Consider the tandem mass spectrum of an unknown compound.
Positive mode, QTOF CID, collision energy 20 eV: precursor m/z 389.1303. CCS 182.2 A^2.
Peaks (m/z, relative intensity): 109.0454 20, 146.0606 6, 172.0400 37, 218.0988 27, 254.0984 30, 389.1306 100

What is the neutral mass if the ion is [M+H]+? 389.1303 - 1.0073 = 388.1230 Da.
formula_candidates=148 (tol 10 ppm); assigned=C23H17FN2O3; error=+1.8 ppm; rdbe=16
MS2 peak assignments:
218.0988 C13H13FNO+, loss of C10H5NO2
146.0606 C9H8NO+, loss of C14H10FNO2
109.0454 C7H6F+, loss of C16H12N2O3; fluorobenzyl
Fragment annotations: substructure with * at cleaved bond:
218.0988 *Nc1cccc(OCc2cccc(F)c2)c1
146.0606 *c1c[nH]c(=O)c2ccccc12
109.0454 *Cc1cccc(F)c1
Result: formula C23H17FN2O3, SMILES O=C(Nc1cccc(OCc2cccc(F)c2)c1)c1c[nH]c(=O)c2ccccc12
